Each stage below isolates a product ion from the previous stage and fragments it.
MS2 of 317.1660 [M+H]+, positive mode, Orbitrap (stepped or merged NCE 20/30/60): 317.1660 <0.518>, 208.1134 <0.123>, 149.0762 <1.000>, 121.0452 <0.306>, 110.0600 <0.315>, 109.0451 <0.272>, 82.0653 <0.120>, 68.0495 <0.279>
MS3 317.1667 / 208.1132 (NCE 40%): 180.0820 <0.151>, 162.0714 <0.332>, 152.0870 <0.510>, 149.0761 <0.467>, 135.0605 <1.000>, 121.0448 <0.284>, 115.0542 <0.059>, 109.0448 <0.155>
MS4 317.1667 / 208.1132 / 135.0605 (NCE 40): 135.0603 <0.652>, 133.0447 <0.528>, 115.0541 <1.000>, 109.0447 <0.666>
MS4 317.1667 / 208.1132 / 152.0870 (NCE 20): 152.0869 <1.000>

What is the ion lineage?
C18H22FN2O2+, minus C6H7NO gives C12H15FNO+, minus C3H7NO gives C9H8F+
C18H22FN2O2+, minus C6H7NO gives C12H15FNO+, minus C3H4O gives C9H11FN+
Question: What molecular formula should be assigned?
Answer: C18H21FN2O2
Question: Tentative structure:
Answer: C1CC(C(=O)N(C)Cc2c(C)noc2C)(c2cccc(F)c2)C1
